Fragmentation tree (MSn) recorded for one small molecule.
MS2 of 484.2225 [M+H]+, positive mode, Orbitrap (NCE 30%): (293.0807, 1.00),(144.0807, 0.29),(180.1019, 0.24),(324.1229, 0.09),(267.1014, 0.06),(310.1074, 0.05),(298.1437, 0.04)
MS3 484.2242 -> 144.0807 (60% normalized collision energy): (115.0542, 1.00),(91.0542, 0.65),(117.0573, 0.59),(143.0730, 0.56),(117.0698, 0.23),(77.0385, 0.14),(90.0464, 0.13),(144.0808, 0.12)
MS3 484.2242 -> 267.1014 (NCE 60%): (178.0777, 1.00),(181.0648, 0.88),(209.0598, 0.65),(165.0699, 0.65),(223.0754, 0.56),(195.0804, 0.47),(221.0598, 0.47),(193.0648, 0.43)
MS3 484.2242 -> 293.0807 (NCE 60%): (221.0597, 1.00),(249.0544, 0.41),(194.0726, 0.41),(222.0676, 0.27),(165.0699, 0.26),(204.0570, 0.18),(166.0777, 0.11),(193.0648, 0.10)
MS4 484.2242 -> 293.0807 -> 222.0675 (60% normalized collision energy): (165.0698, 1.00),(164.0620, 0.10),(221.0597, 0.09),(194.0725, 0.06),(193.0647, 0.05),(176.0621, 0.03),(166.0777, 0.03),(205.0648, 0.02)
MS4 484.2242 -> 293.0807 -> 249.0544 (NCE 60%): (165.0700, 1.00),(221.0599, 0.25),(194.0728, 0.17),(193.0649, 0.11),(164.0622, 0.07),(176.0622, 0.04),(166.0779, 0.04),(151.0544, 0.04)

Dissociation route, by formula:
C29H30N3O4+ -(C19H20N2O4)-> C10H10N+
C29H30N3O4+ -(C12H15N3O)-> C17H15O3+
C29H30N3O4+ -(C11H17N3)-> C18H13O4+ -(C2H4O)-> C16H9O3+
{"formula": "C29H29N3O4", "class": "Isoquinolines and derivatives / Isoquinolones and derivatives", "smiles": "COc1ccc(C2C(C(=O)NCCc3c[nH]c4ccccc34)c3ccccc3C(=O)N2C)cc1OC"}
